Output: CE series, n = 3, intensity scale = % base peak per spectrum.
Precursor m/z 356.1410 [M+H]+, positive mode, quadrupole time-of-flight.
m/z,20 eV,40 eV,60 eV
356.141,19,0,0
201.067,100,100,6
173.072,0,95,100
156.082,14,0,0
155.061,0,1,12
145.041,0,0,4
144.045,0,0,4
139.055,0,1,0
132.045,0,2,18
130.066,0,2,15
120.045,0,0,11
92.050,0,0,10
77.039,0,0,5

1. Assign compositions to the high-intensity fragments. 156.082 C8H11FNO+; 132.045 C8H6NO+; 130.066 C9H8N+
2. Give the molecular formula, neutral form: C19H18FN3O3
3. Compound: N-[2-(2-fluorophenoxy)ethyl]-3-(4-oxo-3,4-dihydroquinazolin-2-yl)propanamide
4. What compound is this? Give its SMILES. O=C(CCc1nc2ccccc2c(=O)[nH]1)NCCOc1ccccc1F
